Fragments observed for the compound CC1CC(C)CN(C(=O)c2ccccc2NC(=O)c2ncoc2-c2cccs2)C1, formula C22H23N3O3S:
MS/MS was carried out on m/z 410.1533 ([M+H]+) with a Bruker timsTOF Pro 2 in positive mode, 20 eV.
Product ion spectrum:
114.1284 (0.83)
297.0340 (1.00)
298.0301 (0.07)
299.0265 (0.05)
299.0322 (0.04)
CCS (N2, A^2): 277.2
